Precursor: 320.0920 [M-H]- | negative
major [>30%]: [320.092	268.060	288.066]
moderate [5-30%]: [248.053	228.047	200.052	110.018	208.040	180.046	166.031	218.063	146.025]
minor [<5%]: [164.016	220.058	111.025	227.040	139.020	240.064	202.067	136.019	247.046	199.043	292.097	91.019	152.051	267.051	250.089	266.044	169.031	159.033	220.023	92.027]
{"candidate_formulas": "C14H15F4NO3 (+1.5 ppm), C9H19ClF3N5S (-2.8 ppm), C11H22ClF2NO3S (+4.9 ppm); 63 CHNOPSFCl formulas within 10 ppm", "formula": "C14H15F4NO3", "smiles": "COC1(C(F)(F)F)CCCN(C(=O)c2cccc(O)c2F)C1", "name": "2-fluoro-3-[3-methoxy-3-(trifluoromethyl)piperidine-1-carbonyl]phenol", "instrument": "Bruker timsTOF Pro 2", "collision_energy": "40 eV", "ccs": "167.0"}
